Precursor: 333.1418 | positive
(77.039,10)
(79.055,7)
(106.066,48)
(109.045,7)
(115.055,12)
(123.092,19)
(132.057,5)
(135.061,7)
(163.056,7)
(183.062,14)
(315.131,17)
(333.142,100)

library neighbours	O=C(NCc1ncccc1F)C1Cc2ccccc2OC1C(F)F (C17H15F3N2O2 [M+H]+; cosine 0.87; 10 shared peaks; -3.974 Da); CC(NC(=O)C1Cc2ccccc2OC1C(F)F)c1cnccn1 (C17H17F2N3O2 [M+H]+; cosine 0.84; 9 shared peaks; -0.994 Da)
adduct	[M+H]+
neutral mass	332.1336
candidate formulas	C18H18F2N2O2 (+2.7 ppm), C11H21N6O4P (-5.0 ppm), C13H18F6N2O (+6.6 ppm), C13H27ClFO4P (+7.7 ppm); 61 CHNOPSFCl formulas within 10 ppm
formula	C18H18F2N2O2
precursor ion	C18H19F2N2O2+
rdbe	10
groups	amide, benzene ring, pyridine
smiles	Cc1ccnc(CNC(=O)C2Cc3ccccc3OC2C(F)F)c1
instrument	Bruker timsTOF Pro 2
collision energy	stepped 20/40/60 eV
ccs	175.1
